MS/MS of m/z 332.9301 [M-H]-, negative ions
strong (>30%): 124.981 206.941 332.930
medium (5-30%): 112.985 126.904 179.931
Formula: C8H7IN4OS
Fragments: 206.941 C4H4IN2-; 126.904 I-; 124.981 C4HN2OS-
Smiles: Cn1ncc(I)c1C(=O)Nc1nccs1
Name: 4-iodo-1-methyl-N-(1,3-thiazol-2-yl)-1H-pyrazole-5-carboxamide
Instrument: Orbitrap ID-X
Collision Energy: NCE 30
